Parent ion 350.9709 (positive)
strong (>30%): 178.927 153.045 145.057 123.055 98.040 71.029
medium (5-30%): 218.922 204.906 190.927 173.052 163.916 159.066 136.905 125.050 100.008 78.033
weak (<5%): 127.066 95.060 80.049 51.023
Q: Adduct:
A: [M+H]+
Q: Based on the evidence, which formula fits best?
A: C10H9BrF2N4OS
Q: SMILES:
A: c1(C(F)F)cc(C)n(CC(=O)Nc2ncc(Br)s2)n1
Q: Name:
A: N-(5-bromo-1,3-thiazol-2-yl)-2-[3-(difluoromethyl)-5-methyl-1H-pyrazol-1-yl]acetamide
Q: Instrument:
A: Orbitrap ID-X
Q: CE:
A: NCE 60
